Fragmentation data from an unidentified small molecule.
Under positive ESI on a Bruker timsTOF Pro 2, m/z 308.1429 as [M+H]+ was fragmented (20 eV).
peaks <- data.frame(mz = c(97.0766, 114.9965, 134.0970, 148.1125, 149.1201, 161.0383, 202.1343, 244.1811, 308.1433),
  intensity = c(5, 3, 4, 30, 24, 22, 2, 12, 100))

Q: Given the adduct [M+H]+, what is the neutral mass? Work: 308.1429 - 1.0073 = 307.1356 Da.
Filtering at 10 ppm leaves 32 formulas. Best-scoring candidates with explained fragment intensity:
C13H15F2N7 -0.2 ppm, 85%
C15H21N3O2S +0.6 ppm, 100%
C12H22FN3O3S -3.1 ppm, 87%
C15H21N3O2S explains the most fragment signal, so it is taken as the formula (+0.6 ppm, 7 rings plus double bonds).
Fragment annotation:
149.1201 C10H15N+, loss of C5H7N2O2S
148.1125 C10H14N+, loss of C5H8N2O2S
134.0970 C9H12N+, loss of C6H10N2O2S
114.9965 C3H3N2OS+, loss of C12H19NO
97.0766 C5H9N2+, loss of C10H13NO2S
Thus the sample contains 1-ethyl-N-methyl-N-[4-(propan-2-yl)phenyl]-1H-pyrazole-5-sulfonamide (C15H21N3O2S), drawn as CCn1nccc1S(=O)(=O)N(C)c1ccc(C(C)C)cc1.
Similar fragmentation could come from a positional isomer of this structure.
